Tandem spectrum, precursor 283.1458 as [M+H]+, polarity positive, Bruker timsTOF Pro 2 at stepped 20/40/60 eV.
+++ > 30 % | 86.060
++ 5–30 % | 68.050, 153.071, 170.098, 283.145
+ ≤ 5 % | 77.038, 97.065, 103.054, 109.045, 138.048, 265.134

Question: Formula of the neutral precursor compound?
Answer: C14H19FN2O3
Question: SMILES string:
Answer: COc1ccc(CCNC(=O)C2CC(O)CN2)cc1F
